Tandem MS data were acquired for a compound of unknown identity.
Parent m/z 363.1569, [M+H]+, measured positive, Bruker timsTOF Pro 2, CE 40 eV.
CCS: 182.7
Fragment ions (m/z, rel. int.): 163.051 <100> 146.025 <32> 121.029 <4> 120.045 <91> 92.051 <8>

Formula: C19H18N6O2
Smiles: NC(=O)Nc1ccc(C(=O)N2CC(n3cc(-c4ccccc4)nn3)C2)cc1
